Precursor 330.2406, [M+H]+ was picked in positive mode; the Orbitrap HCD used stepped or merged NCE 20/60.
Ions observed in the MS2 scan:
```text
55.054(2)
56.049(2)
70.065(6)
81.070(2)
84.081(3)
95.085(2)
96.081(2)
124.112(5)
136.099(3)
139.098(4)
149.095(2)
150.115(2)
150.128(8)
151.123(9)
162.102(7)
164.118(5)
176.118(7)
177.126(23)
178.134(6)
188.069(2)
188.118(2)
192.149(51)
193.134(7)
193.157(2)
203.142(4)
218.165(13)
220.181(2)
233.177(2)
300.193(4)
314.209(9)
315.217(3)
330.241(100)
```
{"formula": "C17H27N7", "smiles": "Cc1nc(N2CCN(CCn3nccn3)CC2)cc(C(C)(C)C)n1"}
